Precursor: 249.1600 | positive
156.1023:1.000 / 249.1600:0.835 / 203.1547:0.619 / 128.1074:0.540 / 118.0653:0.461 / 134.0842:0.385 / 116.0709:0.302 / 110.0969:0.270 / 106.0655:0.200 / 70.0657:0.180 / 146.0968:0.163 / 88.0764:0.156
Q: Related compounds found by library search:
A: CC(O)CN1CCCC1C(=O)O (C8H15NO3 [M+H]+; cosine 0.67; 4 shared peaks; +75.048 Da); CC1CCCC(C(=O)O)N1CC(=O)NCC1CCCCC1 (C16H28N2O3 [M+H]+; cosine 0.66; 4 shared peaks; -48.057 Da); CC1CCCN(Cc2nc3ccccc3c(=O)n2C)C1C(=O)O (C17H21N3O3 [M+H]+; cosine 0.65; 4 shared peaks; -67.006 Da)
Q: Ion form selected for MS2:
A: [M+H]+
Q: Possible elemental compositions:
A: C14H20N2O2 (+1.0 ppm), C7H20N8S (-1.8 ppm), C12H25O3P (-5.7 ppm); 7 CHNOPSFCl formulas within 10 ppm
Q: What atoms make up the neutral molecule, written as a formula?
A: C14H20N2O2
Q: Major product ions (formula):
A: 203.1547 C13H19N2+, 156.1023 C8H14NO2+, 134.0842 C8H10N2+, 128.1074 C7H14NO+, 118.0653 C8H8N+
Q: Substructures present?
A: carboxylic acid, tertiary amine, aniline nitrogen, benzene ring, pyrrolidine
Q: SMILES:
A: C1CC(Nc2ccccc2)CN1C(CC)C(=O)O
Q: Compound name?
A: 2-[3-(phenylamino)pyrrolidin-1-yl]butanoic acid
Q: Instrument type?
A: Bruker timsTOF Pro 2
Q: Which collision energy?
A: 20/40/60 eV combined
Q: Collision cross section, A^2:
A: 157.5
